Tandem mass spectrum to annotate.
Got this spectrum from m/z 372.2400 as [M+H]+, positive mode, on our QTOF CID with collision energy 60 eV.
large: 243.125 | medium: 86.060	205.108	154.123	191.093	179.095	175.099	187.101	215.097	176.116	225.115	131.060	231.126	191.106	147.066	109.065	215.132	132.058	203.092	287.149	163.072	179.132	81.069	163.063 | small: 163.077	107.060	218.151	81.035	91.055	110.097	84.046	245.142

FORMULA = C20H29N5O2
RDBE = 9
SMILES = CCn1c(C)cc(C(=O)N2CCCN(Cc3noc(C4CC4)n3)CC2)c1C
NAME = 1-[(5-cyclopropyl-1,2,4-oxadiazol-3-yl)methyl]-4-(1-ethyl-2,5-dimethyl-1H-pyrrole-3-carbonyl)-1,4-diazepane
